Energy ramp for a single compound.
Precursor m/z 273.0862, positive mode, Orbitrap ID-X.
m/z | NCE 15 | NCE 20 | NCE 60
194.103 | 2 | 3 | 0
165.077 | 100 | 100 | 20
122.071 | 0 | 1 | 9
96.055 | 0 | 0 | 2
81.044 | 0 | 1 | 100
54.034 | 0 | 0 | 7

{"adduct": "[M+H]+", "fragments": "165.077 C7H9N4O+", "formula": "C9H13ClN6O2", "smiles": "Cc1ncc(CNC(=O)N(CCCl)N=O)c(N)n1", "name": "Nimustine"}
